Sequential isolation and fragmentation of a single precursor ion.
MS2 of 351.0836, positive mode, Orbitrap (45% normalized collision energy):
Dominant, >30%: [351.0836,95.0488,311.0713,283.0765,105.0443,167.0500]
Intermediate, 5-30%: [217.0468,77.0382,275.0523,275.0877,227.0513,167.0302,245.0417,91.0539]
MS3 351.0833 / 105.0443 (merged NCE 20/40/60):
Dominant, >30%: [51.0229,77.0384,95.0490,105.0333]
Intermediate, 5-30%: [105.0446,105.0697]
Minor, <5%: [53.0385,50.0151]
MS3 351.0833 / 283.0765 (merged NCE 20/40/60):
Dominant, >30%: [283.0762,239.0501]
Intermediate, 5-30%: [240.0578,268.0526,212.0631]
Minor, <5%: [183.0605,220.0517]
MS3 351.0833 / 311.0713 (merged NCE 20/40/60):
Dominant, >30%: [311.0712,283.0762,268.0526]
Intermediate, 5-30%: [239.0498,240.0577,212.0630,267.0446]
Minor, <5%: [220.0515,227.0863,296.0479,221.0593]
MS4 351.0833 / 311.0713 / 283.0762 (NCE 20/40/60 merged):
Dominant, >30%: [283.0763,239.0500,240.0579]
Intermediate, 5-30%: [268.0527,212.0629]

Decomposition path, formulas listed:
C18H14F3O4+, minus CH2F2O gives C17H12FO3+
C18H14F3O4+, minus F2H2 gives C18H12FO4+, minus CO gives C17H12FO3+
{"adduct": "[M+H]+", "formula": "C18H13F3O4", "smiles": "FC(F)(F)c1oc2cc(OC)cc(C)c2c(=O)c1Oc1ccccc1"}
